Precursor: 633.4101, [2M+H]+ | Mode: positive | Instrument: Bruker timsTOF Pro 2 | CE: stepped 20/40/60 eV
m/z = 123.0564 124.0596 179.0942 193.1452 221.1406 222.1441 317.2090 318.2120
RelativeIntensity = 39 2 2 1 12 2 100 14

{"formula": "C16H24N6O", "precursor_ion": "C32H49N12O2+", "fragments": "317.2090 C16H25N6O+, 221.1406 C11H17N4O+, 123.0564 C6H7N2O+", "smiles": "Cc1c(C(=O)N2CCC(c3nncn3C(C)C)CC2)cnn1C"}
